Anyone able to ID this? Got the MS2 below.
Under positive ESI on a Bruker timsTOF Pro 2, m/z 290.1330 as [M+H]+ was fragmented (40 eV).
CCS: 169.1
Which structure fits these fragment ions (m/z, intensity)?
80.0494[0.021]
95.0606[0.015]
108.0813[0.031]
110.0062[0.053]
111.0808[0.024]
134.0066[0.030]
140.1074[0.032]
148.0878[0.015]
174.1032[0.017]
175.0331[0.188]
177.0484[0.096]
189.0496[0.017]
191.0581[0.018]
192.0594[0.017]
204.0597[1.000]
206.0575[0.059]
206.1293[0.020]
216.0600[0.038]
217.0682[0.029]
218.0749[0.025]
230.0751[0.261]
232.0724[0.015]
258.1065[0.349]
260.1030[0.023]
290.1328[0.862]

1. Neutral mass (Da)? 289.1249
2. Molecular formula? C15H19N3OS
3. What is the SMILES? COC1CCN(c2cc(C)nc(-c3cccs3)n2)CC1
